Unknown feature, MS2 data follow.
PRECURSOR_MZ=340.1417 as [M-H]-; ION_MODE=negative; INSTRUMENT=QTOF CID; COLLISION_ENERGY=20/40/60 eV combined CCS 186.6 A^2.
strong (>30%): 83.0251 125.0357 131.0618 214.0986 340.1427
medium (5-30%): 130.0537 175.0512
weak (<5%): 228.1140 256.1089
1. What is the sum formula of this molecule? C17H19N5O3
2. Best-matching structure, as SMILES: Cc1cc(C(=O)N2CC(C)OC(c3nnc(C)o3)C2)c2n[nH]cc2c1
